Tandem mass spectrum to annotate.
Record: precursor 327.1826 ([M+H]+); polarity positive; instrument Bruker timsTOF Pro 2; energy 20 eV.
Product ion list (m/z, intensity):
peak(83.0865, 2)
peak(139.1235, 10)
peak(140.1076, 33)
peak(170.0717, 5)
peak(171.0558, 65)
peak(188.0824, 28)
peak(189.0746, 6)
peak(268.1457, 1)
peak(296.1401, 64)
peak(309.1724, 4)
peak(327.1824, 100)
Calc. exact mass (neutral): 326.1743. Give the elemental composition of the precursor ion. C18H23N4O2+. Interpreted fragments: 296.1401 C17H18N3O2+, 188.0824 C10H10N3O+, 171.0558 C10H7N2O+, 140.1076 C8H14NO+, 139.1235 C8H15N2+. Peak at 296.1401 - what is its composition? C17H18N3O2+. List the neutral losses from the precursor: CH5N (methylamine) to 296.1401. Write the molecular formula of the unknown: C18H22N4O2. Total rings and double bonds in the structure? 10. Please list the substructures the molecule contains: amide, benzene ring, imidazole. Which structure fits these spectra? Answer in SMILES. CNC(=O)C1CCC(NC(=O)c2cn(-c3ccccc3)cn2)CC1.
